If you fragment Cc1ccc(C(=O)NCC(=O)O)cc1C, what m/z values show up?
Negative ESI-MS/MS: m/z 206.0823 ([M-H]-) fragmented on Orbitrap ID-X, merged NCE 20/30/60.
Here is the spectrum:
105.0707 30
160.0764 8
162.0919 99
206.0814 100
